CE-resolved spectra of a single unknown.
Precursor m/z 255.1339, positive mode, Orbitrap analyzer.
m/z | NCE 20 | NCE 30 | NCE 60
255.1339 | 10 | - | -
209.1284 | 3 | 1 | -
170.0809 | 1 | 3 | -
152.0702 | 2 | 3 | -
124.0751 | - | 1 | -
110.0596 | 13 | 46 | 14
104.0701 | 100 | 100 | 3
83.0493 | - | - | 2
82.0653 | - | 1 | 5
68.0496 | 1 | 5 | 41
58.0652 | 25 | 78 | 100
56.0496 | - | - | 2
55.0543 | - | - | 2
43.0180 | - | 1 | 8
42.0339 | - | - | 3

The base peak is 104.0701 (C4H10NO2+) when the collision energy is low and 58.0652 (C3H8N+) when it is high.
Adduct	[M+H]+
Formula	C12H18N2O4
Smiles	Cc1noc(C)c1CCC(=O)N(C)C(C)C(=O)O
